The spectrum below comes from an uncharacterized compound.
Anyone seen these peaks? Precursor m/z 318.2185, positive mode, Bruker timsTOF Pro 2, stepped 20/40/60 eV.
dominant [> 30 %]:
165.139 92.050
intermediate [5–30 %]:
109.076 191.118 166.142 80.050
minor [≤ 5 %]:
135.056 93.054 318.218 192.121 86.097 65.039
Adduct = [M+H]+
Formula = C18H27N3O2
Smiles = C1COCCC12CC2NC(=O)N(Cc1ccccn1)CC(C)C
